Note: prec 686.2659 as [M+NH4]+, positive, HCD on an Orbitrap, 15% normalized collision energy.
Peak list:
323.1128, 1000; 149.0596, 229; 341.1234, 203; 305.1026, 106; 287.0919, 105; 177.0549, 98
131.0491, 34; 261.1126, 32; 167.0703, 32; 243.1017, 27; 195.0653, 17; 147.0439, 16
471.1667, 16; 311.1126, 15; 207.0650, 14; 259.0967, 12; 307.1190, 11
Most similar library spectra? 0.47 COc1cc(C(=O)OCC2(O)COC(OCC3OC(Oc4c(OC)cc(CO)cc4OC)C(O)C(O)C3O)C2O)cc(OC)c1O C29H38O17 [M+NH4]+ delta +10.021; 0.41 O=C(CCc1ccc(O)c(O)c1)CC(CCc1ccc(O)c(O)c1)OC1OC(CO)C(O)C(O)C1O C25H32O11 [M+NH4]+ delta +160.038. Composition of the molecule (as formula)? C31H40O16. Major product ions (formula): 341.1234 C16H21O8+, 323.1128 C16H19O7+, 305.1026 C16H17O6+, 287.0919 C16H15O5+, 149.0596 C9H9O2+. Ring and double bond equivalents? 12. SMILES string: COc1ccc(C=CC(=O)OC2C(C)OC(OC3C=C(CO)C4C(OC5OC(CO)C(O)C(O)C5O)OC=CC34)C(O)C2O)cc1O. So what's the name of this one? Scropheanoside I.
